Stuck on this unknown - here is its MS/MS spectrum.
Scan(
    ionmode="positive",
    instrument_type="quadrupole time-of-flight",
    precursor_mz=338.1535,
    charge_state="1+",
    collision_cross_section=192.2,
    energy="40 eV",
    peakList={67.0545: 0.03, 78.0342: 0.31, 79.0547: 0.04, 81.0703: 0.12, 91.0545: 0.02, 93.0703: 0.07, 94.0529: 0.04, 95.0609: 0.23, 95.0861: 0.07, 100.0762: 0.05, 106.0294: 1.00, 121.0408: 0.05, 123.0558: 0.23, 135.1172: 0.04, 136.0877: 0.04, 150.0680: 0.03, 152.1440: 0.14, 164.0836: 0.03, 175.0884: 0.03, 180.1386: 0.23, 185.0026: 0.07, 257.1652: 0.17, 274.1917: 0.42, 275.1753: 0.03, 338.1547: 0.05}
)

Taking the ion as [M+H]+, the neutral mass is 338.1535 - 1.0073 = 337.1462 Da.
47 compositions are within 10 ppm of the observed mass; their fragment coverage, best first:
C16H23N3O3S +0.6 ppm, 100%
C10H24N7O2PS +3.7 ppm, 98%
C9H20FN9O2S +5.2 ppm, 94%
Tied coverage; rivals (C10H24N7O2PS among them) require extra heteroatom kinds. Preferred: C16H23N3O3S, +0.6 ppm, RDBE 7.
Main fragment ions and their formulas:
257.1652 C16H21N2O+, loss of H3NO2S
185.0026 C6H5N2O3S+, loss of C10H19N
180.1386 C11H18NO+, loss of C5H6N2O2S
152.1440 C10H18N+, loss of C6H6N2O3S
106.0294 C6H4NO+, loss of C10H20N2O2S
95.0861 C7H11+, loss of C9H13N3O3S
93.0703 C7H9+, loss of C9H15N3O3S
81.0703 C6H9+, loss of C10H15N3O3S
78.0342 C5H4N+, loss of C11H20N2O3S
Annotated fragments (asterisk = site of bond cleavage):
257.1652 *c1cc(C(=O)N2CCC(CC3CCCC3)C2)ccn1
185.0026 *C(=O)c1ccnc(S(N)(=O)=O)c1
180.1386 *C(=O)N1CCC(CC2CCCC2)C1
152.1440 *N1CCC(CC2CCCC2)C1
Conclusion: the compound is NS(=O)(=O)c1cc(C(=O)N2CCC(CC3CCCC3)C2)ccn1, formula C16H23N3O3S.
